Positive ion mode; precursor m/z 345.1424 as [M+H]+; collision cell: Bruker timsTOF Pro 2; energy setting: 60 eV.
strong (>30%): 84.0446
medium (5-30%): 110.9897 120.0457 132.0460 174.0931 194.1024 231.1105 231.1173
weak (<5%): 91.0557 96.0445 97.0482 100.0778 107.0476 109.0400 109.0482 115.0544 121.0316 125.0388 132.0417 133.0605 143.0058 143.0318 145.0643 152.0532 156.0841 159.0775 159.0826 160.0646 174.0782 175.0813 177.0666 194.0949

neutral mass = 344.1348
precursor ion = C16H20F3N2O3+
fragments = 231.1105 C11H14F3N2+; 84.0446 C4H6NO+
formula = C16H19F3N2O3
rdbe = 7
groups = amide, lactam, benzene ring, trifluoromethyl
smiles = CCC(CNC(=O)C1CCC(=O)N1)Oc1ccccc1C(F)(F)F
name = (2R)-5-oxo-N-{2-[2-(trifluoromethyl)phenoxy]butyl}pyrrolidine-2-carboxamide
